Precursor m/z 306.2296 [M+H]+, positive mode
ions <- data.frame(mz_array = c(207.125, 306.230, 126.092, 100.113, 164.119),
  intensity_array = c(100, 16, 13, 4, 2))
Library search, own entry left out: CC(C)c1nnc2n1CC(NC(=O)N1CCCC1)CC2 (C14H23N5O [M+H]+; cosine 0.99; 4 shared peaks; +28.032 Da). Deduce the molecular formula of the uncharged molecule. C16H27N5O. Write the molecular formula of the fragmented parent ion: C16H28N5O+. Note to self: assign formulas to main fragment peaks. 207.125 C10H15N4O+, 126.092 C7H12NO+, 100.113 C6H14N+. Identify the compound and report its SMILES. CCc1nc(C2CCN(C(=O)N(C)C3CCCC3)CC2)n[nH]1. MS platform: Bruker timsTOF Pro 2. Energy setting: 20 eV. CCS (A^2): 176.2.
